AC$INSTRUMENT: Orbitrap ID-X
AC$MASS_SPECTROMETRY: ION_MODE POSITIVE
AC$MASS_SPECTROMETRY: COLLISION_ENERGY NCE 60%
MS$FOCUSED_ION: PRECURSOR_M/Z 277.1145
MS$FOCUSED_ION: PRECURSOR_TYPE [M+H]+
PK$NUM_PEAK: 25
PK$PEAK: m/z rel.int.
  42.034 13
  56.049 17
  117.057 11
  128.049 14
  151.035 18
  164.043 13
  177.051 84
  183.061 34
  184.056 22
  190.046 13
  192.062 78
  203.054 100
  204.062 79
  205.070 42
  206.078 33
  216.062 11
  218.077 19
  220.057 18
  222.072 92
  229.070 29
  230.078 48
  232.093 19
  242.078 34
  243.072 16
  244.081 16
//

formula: C15H14F2N2O
smiles: NC1CCOC1c1cncc(-c2cc(F)cc(F)c2)c1
